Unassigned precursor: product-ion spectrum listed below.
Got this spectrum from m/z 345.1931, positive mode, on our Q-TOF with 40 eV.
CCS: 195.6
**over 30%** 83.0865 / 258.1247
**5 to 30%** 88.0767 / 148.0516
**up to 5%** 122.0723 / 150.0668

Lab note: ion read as [M+H]+, so M = 345.1931 - 1.0073 = 344.1858 Da.
Accurate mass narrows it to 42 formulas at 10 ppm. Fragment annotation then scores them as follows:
C15H25FN4O4 -0.5 ppm, 100%
C11H24N10OS +0.9 ppm, 100%
C16H29N2O4P -1.9 ppm, 100%
C18H24N4O3 +2.9 ppm, 100%
Tie-break: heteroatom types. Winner C18H24N4O3 (+2.9 ppm, RDBE 9); runner-up C15H25FN4O4 needs more element kinds.
Annotated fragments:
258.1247 C14H16N3O2+, loss of morpholine (C4H9NO)
150.0668 C7H8N3O+, loss of C11H17NO2
148.0516 C7H6N3O+, loss of C11H19NO2
88.0767 C4H10NO+, loss of C14H15N3O2
83.0865 C6H11+, loss of C12H14N4O3
Spectrum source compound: O=c1[nH]cc(CN2CCOCC2)cc1-c1noc(C2CCCCC2)n1, C18H24N4O3.
